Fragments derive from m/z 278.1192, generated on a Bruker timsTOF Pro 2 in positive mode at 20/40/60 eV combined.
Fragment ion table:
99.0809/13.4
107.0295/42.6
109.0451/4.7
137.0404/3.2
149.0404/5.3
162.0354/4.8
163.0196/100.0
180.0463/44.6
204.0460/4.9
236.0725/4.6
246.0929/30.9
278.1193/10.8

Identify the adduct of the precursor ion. [M+H]+
Anyone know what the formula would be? C15H16FNO3
For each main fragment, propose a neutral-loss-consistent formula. 246.0929 C14H13FNO2+; 180.0463 C9H7FNO2+; 163.0196 C9H4FO2+; 107.0295 C7H4F+; 99.0809 C6H11O+
Anything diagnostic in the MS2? 109.0451 = fluorobenzyl
Suggested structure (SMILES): COCC(NC(=O)c1cc2cc(F)ccc2o1)C1CC1
